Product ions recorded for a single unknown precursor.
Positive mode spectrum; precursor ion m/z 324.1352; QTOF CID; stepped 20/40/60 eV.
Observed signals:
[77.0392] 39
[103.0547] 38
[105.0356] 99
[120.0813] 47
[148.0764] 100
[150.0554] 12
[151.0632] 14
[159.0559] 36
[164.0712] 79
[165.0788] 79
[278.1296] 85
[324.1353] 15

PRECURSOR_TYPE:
[M+H]+
In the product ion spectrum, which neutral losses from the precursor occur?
CH2O2 (formic acid (or H2O + CO)) to 278.1296
What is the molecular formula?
C18H17N3O3
Top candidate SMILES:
c1ccc(C(=O)OCc2nnc(-c3ccccc3)o2)cc1N(C)C
